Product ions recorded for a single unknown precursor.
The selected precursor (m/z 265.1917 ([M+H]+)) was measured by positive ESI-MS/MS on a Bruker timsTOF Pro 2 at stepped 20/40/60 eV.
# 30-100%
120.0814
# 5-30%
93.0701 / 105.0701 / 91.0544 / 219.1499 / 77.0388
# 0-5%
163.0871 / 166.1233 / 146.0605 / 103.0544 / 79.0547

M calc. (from [M+H]+): 265.1917 - 1.0073 = 264.1844 Da
Candidates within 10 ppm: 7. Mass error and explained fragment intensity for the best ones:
C15H24N2O2 +2.4 ppm, 98%
C10H25ClN6 +5.7 ppm, 11%
C8H21FN8O +8.3 ppm, 13%
The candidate C15H24N2O2 wins on explained fragment intensity; error +2.4 ppm, RDBE 5.
Main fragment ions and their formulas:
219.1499 C13H19N2O+, loss of ethanol (C2H6O)
166.1233 C10H16NO+, loss of C5H9NO
163.0871 C9H11N2O+, loss of C6H14O
146.0605 C9H8NO+, loss of C6H17NO
120.0814 C8H10N+, loss of C7H15NO2
105.0701 C8H9+, loss of C7H16N2O2
93.0701 C7H9+, loss of C8H16N2O2
91.0544 C7H7+, loss of C8H18N2O2; benzyl/tropylium
77.0388 C6H5+, loss of C9H20N2O2; phenyl
Which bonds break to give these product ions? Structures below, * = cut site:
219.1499 *Cc1ccccc1CNC(=O)NC(C)CC
166.1233 *NCc1ccccc1COCC
163.0871 *Cc1ccccc1CNC(=O)N*
146.0605 *Cc1ccccc1CNC(*)=O
Top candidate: 3-(butan-2-yl)-1-{[2-(ethoxymethyl)phenyl]methyl}urea, C15H24N2O2, SMILES CCOCc1ccccc1CNC(=O)NC(C)CC
